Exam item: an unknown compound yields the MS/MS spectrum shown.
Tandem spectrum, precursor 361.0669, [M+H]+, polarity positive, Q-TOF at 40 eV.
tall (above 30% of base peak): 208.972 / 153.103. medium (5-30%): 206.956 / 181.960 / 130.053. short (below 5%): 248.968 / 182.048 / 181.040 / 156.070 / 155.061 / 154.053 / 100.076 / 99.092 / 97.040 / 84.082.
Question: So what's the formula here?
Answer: C16H17BrN4O
Question: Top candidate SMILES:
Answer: CC(C)(C)c1noc(C2CN(c3ccc(Br)cc3C#N)C2)n1
